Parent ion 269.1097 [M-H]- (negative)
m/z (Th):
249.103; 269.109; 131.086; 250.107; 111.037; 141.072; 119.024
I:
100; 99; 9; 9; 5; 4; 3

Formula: C16H15FN2O
Fragments: 249.103 C16H13N2O-, 131.086 C10H11-, 111.037 C5H4FN2-
Groups: amide, benzene ring, pyridine, aryl fluoride
Smiles: O=C(Nc1ccncc1F)C(c1ccccc1)C1CC1
Instrument: Bruker timsTOF Pro 2
Collision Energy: 20 eV
Ccs: 165.5
